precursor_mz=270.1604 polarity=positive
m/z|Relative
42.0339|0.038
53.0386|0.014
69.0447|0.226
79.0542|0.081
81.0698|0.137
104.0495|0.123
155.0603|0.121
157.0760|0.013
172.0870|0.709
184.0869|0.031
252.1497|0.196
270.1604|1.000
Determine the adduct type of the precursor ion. [M+H]+. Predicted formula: C16H19N3O. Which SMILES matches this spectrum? OC1CCCCC1Nc1ccnc(-c2ccccc2)n1. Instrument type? Orbitrap ID-X. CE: NCE 20/45/60 merged.
